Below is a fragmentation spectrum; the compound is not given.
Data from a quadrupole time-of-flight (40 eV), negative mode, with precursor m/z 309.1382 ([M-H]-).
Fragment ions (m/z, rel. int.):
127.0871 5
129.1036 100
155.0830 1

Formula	C14H22N4O2S
Smiles	CC(C)CNC(=O)CNC(=O)NC(c1nccs1)C1CC1
